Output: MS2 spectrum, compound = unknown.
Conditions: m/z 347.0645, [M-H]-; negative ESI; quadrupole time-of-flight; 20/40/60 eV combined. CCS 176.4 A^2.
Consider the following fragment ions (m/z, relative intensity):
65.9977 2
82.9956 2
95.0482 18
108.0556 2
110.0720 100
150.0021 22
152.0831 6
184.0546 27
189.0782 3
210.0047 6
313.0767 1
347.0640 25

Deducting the [M-H]- adduct from the precursor gives 347.0645 + 1.0073 = 348.0718 Da.
119 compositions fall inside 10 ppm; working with C15H16N4O2S2 (+0.9 ppm; RDBE 10).
Assign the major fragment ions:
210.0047 C9H8NOS2-, loss of C6H7N3O
184.0546 C7H10N3OS-, loss of C8H5NOS
152.0831 C7H10N3O-, loss of C8H5NOS2
150.0021 C7H4NOS-, loss of C8H11N3OS
110.0720 C5H8N3-, loss of C10H7NO2S2
Bond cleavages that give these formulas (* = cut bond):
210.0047 *CSCc1cc(-c2cccs2)on1
184.0546 *SCC(=O)Nc1cc(C)nn1C
152.0831 *CC(=O)Nc1cc(C)nn1C
150.0021 *c1cc(-c2cccs2)on1
The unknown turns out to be N-(1,3-dimethyl-1H-pyrazol-5-yl)-2-({[5-(thiophen-2-yl)-1,2-oxazol-3-yl]methyl}sulfanyl)acetamide; its formula is C15H16N4O2S2 and its SMILES is Cc1cc(NC(=O)CSCc2cc(-c3cccs3)on2)n(C)n1.
